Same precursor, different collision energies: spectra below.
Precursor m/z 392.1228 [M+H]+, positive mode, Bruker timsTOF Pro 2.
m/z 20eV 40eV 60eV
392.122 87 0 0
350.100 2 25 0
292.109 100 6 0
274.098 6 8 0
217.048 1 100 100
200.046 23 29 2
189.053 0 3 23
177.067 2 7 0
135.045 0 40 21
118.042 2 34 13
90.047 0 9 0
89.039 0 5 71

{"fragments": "217.048 C10H8F3O2+, 189.053 C9H8F3O+, 89.039 C7H5+", "formula": "C19H16F3N3O3", "smiles": "Cc1cc(-c2nnco2)ccc1NC(=O)c1ccc(COCC(F)(F)F)cc1"}
